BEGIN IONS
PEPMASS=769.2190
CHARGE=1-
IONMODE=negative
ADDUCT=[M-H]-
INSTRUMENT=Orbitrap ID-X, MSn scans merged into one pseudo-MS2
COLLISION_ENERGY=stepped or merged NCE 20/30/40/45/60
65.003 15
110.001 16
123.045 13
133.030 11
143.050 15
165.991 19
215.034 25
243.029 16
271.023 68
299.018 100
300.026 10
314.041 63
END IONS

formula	C34H42O20
smiles	COc1c(O)cc2oc(-c3ccc(O)cc3)c(OC3OC(COC4OC(C)C(O)C(O)C4O)C(O)C(O)C3OC3OC(C)C(O)C(O)C3O)c(=O)c2c1O
